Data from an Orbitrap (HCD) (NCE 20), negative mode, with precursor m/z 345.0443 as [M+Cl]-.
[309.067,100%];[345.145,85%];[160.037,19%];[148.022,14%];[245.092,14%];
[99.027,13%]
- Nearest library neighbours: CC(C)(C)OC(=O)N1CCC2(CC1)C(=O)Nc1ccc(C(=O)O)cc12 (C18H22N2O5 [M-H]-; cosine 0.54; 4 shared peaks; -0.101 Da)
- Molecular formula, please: C15H13F3N2S
- Assign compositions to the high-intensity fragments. 309.067 C15H12F3N2S-
